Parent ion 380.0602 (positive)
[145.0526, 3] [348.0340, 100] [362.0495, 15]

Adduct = [M+H]+
Neutral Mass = 379.0526
Formula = C17H14FNO6S
Precursor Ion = C17H15FNO6S+
Fragments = 362.0495 C17H13FNO5S+, 348.0340 C16H11FNO5S+
Neutral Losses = H2O (water) to 362.0495, CH4O (methanol) to 348.0340
Rdbe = 11
Smiles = COC(=O)c1ccc2c(c1)CCN2S(=O)(=O)c1cc(C(=O)O)ccc1F
Instrument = Bruker timsTOF Pro 2
Collision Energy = 20 eV
Ccs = 185.3
